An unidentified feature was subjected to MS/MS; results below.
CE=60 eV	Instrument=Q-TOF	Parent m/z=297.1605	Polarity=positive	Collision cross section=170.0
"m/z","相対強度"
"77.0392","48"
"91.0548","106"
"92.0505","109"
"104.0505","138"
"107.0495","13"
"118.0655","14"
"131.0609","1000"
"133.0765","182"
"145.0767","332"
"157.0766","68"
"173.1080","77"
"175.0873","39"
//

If [M+H]+ is correct, the neutral compound is 297.1605 - 1.0073 = 296.1532 Da.
formula_candidates=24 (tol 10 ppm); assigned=C18H20N2O2; error=+2.5 ppm; rdbe=10
Top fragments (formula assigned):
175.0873 C10H11N2O+, loss of C8H10O
173.1080 C11H13N2+, loss of C7H8O2
157.0766 C10H9N2+, loss of C8H12O2
145.0767 C9H9N2+, loss of C9H12O2
133.0765 C8H9N2+, loss of C10H12O2
131.0609 C8H7N2+, loss of C10H14O2
91.0548 C7H7+, loss of C11H14N2O2
77.0392 C6H5+, loss of C12H16N2O2; phenyl
Fragment-to-structure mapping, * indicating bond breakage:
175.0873 *C(O)Cn1c(C)nc2ccccc21
173.1080 *CC(*)Cn1c(C)nc2ccccc21
157.0766 *C(*)Cn1c(C)nc2ccccc21
145.0767 *Cn1c(C)nc2ccccc21
Result: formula C18H20N2O2, SMILES Cc1ccccc1OCC(O)Cn1c(C)nc2ccccc21
